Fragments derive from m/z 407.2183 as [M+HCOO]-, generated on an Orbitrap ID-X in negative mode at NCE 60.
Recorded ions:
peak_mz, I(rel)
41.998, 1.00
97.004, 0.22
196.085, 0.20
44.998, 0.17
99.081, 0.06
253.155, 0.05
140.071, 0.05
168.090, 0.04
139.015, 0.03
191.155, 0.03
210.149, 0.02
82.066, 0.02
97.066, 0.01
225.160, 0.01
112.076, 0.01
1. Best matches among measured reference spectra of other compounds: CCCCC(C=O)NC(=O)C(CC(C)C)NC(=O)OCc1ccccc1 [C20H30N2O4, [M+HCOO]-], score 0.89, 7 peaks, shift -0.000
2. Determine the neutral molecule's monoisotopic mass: 362.2206
3. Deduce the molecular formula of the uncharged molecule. C20H30N2O4
4. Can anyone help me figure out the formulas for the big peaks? 196.085 C9H12N2O3-, 44.998 CHO2-, 41.998 CNO-
5. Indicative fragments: 41.998 = cyanate
6. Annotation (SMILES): CCC(C)C(NC(=O)OCc1ccccc1)C(=O)NC(C=O)CC(C)C
7. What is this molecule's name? Z-Ile-Leu-aldehyde
